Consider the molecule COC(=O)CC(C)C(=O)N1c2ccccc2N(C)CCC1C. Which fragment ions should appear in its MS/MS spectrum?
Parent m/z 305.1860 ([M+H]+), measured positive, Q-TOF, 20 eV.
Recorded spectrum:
BIG PEAKS (> 30 %) | 129.0550 [C6H9O3+], 177.1391 [C11H17N2+], 273.1604 [C16H21N2O2+], 305.1866 [C17H25N2O3+]
MID-SIZE PEAKS (5–30 %) | 101.0604 [C5H9O2+], 175.1240 [C11H15N2+], 231.1135 [C13H15N2O2+]
SMALL PEAKS (≤ 5 %) | 135.0921 [C8H11N2+]
CCS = 166.7
